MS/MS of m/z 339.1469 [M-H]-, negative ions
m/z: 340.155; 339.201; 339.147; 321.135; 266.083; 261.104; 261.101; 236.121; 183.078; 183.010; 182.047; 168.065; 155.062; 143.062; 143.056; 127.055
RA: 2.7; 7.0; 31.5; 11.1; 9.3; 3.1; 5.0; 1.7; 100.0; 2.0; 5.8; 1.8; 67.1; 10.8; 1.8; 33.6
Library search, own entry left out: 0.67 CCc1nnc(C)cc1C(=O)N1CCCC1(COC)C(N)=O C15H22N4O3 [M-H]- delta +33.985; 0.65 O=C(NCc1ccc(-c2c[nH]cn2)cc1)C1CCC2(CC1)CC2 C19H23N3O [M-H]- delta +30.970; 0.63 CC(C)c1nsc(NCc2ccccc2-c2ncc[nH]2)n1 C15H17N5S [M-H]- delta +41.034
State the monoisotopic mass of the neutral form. 340.1535
Which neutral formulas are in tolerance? C18H20N4O3 (+1.9 ppm), C16H25N2O4P (-3.0 ppm), C15H24ClF3N2O (+3.7 ppm), C10H24N6O5S (+3.8 ppm), C18H20F4N2 (-6.1 ppm); 50 CHNOPSFCl formulas within 10 ppm
Molecular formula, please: C18H20N4O3
Formula, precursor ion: C18H19N4O3-
Identify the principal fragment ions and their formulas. 321.135 C18H17N4O2-, 261.101 C12H13N4O3-, 183.078 C8H11N2O3-, 182.047 C11H6N2O-, 155.062 C10H7N2-
Substructure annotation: amide; methoxy; benzene ring; pyrrolidine
Molecular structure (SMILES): COCC1(C(N)=O)CCCN1C(=O)c1cnnc(-c2ccccc2)c1
Instrument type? Bruker timsTOF Pro 2
Energy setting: 20/40/60 eV combined
Collision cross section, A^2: 178.7
